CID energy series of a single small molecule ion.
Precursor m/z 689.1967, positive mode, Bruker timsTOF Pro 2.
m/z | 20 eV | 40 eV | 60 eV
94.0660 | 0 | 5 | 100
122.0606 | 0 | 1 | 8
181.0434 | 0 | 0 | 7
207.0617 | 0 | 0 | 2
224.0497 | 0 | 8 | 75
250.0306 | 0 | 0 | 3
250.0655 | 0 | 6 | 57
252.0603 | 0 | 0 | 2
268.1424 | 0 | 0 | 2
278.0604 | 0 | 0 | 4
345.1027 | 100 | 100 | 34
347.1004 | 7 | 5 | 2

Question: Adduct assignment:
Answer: [2M+H]+
Question: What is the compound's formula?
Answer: C16H16N4O3S
Question: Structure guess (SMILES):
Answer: Cc1oc(C(N)=O)cc1-c1csc(NC(=O)C(C)n2cccc2)n1
